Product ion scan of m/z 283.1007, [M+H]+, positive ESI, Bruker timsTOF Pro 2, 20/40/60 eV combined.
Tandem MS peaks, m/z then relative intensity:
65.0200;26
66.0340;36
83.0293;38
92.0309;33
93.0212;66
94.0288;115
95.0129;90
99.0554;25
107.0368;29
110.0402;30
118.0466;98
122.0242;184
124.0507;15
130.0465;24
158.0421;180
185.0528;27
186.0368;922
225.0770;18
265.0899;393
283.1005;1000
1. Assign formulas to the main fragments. 265.0899 C12H11F2N4O+; 186.0368 C8H6F2NO2+; 122.0242 C6H4NO2+
2. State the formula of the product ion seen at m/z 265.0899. C12H11F2N4O+
3. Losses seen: H2O (water) to 265.0899
4. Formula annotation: C12H12F2N4O2
5. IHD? 8
6. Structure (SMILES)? Cc1cnc(NC(=O)c2ccc(OCC(F)F)nc2)[nH]1
